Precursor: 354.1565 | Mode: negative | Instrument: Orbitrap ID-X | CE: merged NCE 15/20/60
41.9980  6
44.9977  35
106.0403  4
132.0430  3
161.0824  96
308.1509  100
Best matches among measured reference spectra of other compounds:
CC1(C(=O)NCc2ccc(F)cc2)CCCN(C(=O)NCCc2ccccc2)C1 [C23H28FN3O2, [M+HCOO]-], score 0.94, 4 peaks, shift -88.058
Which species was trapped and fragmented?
[M+HCOO]-
Formulas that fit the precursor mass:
C17H19N5O (-2.1 ppm), C14H28FNOS2 (-4.3 ppm), C11H24ClN5O3 (+4.9 ppm); 11 CHNOPSFCl formulas within 5 ppm
Based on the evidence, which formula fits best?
C17H19N5O
Identify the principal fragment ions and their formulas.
308.1509 C17H18N5O-, 161.0824 C8H9N4-, 132.0430 C6H4N4-, 41.9980 CNO-
Losses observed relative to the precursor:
CH2O2 (formic acid from the adduct) to 308.1509
Which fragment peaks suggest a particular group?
41.9980 = cyanate
Best-matching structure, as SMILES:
CCc1nc2c(NC(=O)NCCc3ccccc3)cccn2n1
Identify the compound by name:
3-{2-ETHYL-[1,2,4]TRIAZOLO[1,5-A]PYRIDIN-8-YL}-1-(2-PHENYLETHYL)UREA
